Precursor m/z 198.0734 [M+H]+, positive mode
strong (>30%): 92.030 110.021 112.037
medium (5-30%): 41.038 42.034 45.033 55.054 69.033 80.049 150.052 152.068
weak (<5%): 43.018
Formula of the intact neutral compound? C7H10F3NO2
Key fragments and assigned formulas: 112.037 C3H5F3N+, 110.021 C3H3F3N+, 92.030 C3H4F2N+
What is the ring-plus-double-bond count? 2
In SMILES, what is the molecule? O=C(O)C1CCN(CC(F)(F)F)C1
Which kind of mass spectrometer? Orbitrap ID-X
Which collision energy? NCE 60
